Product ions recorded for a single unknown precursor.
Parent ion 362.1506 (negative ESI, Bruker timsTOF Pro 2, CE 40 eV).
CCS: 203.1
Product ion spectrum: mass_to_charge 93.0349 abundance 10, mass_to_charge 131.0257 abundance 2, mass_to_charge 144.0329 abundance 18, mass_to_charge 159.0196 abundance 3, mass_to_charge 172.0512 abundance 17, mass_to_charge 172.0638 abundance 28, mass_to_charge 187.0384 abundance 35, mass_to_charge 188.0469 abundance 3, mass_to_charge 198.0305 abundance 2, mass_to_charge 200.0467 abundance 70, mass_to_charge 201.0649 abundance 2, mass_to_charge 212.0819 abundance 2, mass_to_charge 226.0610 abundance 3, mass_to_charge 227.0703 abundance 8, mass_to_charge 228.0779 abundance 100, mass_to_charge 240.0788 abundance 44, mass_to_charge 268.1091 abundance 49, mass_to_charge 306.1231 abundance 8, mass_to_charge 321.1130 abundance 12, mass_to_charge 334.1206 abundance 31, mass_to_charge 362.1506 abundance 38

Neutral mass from [M-H]-: 362.1506 + 1.0073 = 363.1579 Da.
Within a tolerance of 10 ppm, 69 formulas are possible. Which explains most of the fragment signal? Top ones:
C21H21N3O3 -1.1 ppm, 100%
C16H22ClN7O +1.2 ppm, 100%
C15H22N7O2P +1.7 ppm, 100%
C14H18FN9O2 +3.1 ppm, 100%
Candidate C21H21N3O3 preferred (-1.1 ppm, RDBE 13); candidates such as C16H22ClN7O achieve the same coverage only with more heteroatom kinds.
Assign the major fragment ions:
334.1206 C19H16N3O3-, loss of ethylene (C2H4)
268.1091 C15H14N3O2-, loss of C6H6O
240.0788 C13H10N3O2-, loss of C8H10O
228.0779 C12H10N3O2-, loss of C9H10O
200.0467 C10H6N3O2-, loss of C11H14O
172.0638 C10H8N2O-, loss of C11H12NO2
144.0329 C8H4N2O-, loss of C13H16NO2
In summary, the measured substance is O=C(c1ccc2c(c1)[nH]c(=O)n2C1CC1)N1CC(COc2ccccc2)C1, of composition C21H21N3O3.
Be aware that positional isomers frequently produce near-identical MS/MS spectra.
